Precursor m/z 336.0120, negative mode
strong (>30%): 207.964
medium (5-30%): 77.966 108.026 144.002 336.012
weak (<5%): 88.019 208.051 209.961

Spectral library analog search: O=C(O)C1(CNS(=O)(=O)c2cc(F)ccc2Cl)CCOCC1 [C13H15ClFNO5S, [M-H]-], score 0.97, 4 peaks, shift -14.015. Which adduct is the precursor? [M-H]-. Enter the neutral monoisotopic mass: 337.0187. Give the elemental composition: C12H13ClFNO5S. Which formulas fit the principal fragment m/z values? 207.964 C6H4ClFNO2S-, 77.966 NO2S-. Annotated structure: O=C(O)CC1(NS(=O)(=O)c2cc(F)ccc2Cl)CCOC1. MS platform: Bruker timsTOF Pro 2. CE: stepped 20/40/60 eV. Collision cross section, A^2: 163.6.
